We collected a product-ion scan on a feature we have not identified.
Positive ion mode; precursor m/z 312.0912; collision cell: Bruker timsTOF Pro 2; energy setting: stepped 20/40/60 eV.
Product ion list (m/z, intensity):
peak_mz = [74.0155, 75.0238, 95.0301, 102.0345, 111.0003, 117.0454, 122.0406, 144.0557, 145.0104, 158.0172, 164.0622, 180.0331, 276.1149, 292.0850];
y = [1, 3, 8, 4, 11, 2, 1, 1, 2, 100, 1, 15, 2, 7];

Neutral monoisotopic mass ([M+H]+): 312.0912 - 1.0073 = 311.0839 Da
Formula: C14H15ClFN3O2, +0.8 ppm, RDBE 8 (one of 51 candidates at 10 ppm).
Fragment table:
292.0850 C14H15ClN3O2+, loss of hydrogen fluoride (FH)
158.0172 C7H6ClFN+, loss of C7H10N2O2
95.0301 C6H4F+, loss of C8H12ClN3O2
The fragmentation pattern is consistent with Clc1cccc(F)c1NCc1noc(C2CCOCC2)n1, formula C14H15ClFN3O2.
